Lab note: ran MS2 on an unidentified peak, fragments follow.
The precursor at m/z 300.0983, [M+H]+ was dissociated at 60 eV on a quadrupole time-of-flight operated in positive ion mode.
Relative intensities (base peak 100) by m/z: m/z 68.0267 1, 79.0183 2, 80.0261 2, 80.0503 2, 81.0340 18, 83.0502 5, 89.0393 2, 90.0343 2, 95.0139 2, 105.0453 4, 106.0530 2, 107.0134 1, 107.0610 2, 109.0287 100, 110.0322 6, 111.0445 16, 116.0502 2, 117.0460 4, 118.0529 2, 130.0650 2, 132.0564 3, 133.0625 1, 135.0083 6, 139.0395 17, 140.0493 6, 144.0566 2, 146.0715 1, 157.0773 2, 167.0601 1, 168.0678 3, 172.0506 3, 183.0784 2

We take [M+H]+, so the intact neutral weighs 300.0983 - 1.0073 = 299.0910 Da.
The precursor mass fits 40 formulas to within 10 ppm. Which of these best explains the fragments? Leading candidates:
C15H13N3O4 +1.4 ppm, 100%
C13H15F2N3OS +2.1 ppm, 99%
C12H14FN3O5 -2.4 ppm, 99%
In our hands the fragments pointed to C15H13N3O4: +1.4 ppm, RDBE 11.
So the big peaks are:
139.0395 C7H7O3+, loss of C8H7N3O
135.0083 C7H3O3+, loss of C8H11N3O
117.0460 C7H5N2+, loss of C8H9NO4
111.0445 C6H7O2+, loss of C9H7N3O2
109.0287 C6H5O2+, loss of C9H9N3O2
83.0502 C5H7O+, loss of C10H7N3O3
81.0340 C5H5O+, loss of C10H9N3O3
It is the C15H13N3O4 compound drawn as COC(=O)Cc1occc1C(=O)Nc1ccc2[nH]ncc2c1.
